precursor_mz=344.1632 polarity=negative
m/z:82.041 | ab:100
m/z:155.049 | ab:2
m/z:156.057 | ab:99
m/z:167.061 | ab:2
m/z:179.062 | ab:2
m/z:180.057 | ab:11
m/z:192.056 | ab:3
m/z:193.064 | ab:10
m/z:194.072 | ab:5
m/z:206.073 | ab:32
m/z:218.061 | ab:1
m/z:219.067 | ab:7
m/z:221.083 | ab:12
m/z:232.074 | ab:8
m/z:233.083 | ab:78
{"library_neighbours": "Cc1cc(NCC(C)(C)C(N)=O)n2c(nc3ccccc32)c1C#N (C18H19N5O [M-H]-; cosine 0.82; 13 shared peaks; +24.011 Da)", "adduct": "[M-H]-", "formula": "C19H19N7", "smiles": "CCn1cnnc1CCNc1cc(C)c(C#N)c2nc3ccccc3n12", "instrument": "Bruker timsTOF Pro 2", "collision_energy": "60 eV", "ccs": "183.3"}
